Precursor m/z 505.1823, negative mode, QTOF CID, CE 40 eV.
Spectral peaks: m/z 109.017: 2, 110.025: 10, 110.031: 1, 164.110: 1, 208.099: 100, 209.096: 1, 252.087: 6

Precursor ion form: [2M-H]-
Molecular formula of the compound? C12H15NO5
Fragmentation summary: 252.087 C12H14NO5-, 208.099 C11H14NO3-, 110.025 C5H4NO2-
Which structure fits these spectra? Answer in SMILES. CC(NC(=O)c1ccc(C(=O)O)o1)C1CCCO1
